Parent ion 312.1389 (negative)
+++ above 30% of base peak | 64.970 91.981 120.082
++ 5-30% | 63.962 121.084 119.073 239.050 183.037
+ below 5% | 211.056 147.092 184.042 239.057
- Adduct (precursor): [M-H]-
- Monoisotopic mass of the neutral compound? 313.1460
- Predicted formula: C14H23N3O3S
- Determine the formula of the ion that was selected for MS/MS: C14H22N3O3S-
- Determine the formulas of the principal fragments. 120.082 C8H10N-; 91.981 CH2NO2S-; 64.970 HO2S-
- Degrees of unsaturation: 5
- Putative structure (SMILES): O=C(CNS(=O)(=O)N(C)C(C)C)Nc1cccc(CC)c1
- MS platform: Bruker timsTOF Pro 2
- Which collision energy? 40 eV
- Collision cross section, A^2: 181.5
